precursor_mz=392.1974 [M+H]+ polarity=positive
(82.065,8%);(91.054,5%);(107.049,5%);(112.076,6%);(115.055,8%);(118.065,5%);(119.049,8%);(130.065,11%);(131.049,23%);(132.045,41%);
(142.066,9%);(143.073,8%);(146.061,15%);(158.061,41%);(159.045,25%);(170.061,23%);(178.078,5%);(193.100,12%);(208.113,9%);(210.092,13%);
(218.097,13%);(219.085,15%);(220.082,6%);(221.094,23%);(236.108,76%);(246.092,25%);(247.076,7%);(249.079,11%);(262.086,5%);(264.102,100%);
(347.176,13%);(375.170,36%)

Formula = C23H25N3O3
Fragments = 375.170 C23H23N2O3+; 264.102 C17H14NO2+; 246.092 C17H12NO+; 236.108 C16H14NO+; 170.061 C11H8NO+; 159.045 C10H7O2+; 158.061 C10H8NO+; 132.045 C8H6NO+
Rdbe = 13
Name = 1-{[3-(2H-chromene-3-amido)phenyl]methyl}piperidine-4-carboxamide
Smiles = NC(=O)C1CCN(Cc2cccc(NC(=O)C3=Cc4ccccc4OC3)c2)CC1
Instrument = Bruker timsTOF Pro 2
Collision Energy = 40 eV
Ccs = 204.8
